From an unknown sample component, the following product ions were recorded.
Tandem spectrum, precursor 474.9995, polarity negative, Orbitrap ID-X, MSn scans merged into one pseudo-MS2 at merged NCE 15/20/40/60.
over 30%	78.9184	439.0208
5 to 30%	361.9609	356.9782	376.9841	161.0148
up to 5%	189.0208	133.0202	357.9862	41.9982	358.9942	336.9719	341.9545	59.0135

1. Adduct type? [M+Cl]-
2. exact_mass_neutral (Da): 440.0296
3. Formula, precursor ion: C17H15BrClF2N4O3-
4. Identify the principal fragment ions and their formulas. 439.0208 C17H14BrF2N4O3-, 356.9782 C15H7BrFN4O-, 78.9184 Br-
5. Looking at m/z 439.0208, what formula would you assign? C17H14BrF2N4O3-
6. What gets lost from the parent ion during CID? ClH (hydrogen chloride) to 439.0208
7. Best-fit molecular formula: C17H15BrF2N4O3
8. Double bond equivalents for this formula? 11
9. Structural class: Benzenoids > Benzene and substituted derivatives > Benzoic acids and derivatives
10. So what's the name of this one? Binimetinib
11. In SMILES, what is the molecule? Cn1cnc2c(F)c(Nc3ccc(Br)cc3F)c(C(=O)NOCCO)cc21
